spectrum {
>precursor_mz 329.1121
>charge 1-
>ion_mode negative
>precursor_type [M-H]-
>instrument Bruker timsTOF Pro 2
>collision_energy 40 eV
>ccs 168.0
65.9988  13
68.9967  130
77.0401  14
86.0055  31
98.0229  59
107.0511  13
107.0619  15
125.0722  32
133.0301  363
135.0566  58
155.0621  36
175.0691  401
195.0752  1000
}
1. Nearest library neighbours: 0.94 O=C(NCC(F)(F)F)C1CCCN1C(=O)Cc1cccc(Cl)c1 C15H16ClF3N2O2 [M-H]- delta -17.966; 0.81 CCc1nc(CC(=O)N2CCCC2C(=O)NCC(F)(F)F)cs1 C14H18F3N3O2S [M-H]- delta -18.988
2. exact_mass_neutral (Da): 330.1191
3. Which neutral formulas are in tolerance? C15H17F3N2O3 (+0.8 ppm), C12H27ClN2O2S2 (-2.6 ppm), C12H18N4O7 (+5.5 ppm); 65 CHNOPSFCl formulas within 10 ppm
4. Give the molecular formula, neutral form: C15H17F3N2O3
5. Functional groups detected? amide, phenol, benzene ring, pyrrolidine, trifluoromethyl
6. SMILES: C(NC(=O)C1CCCN1C(=O)Cc1ccccc1O)C(F)(F)F
